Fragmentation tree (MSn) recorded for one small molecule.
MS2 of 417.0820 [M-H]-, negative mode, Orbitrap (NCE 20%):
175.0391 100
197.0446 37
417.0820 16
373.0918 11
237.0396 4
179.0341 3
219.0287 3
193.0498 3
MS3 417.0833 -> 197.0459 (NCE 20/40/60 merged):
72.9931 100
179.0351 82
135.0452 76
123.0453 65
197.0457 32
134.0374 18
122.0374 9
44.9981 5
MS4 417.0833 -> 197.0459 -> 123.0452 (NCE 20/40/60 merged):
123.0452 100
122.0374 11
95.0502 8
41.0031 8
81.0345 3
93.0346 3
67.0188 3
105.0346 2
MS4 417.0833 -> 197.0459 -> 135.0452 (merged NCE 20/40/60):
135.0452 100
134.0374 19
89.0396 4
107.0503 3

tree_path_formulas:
C20H17O10- -(C11H8O5)-> C9H9O5- -(C2H2O3)-> C7H7O2-
C20H17O10- -(C11H8O5)-> C9H9O5- -(CH2O3)-> C8H7O2-
{"formula": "C20H18O10", "np_class": "Shikimates and Phenylpropanoids / Phenylpropanoids (C6-C3) / Cinnamic acids and derivatives", "name": "Salvianolic acid D", "smiles": "O=C(O)Cc1c(C=CC(=O)OC(Cc2ccc(O)c(O)c2)C(=O)O)ccc(O)c1O"}
